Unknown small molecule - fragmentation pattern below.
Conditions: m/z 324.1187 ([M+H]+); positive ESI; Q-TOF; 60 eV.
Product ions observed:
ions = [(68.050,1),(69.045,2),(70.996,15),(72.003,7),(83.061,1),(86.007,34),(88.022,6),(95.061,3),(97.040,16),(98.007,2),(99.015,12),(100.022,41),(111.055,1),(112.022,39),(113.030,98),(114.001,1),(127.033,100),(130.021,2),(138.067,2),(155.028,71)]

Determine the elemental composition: C15H18FN3O2S
2D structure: Cc1ncc(CNC(=O)NCC(C)Oc2ccccc2F)s1
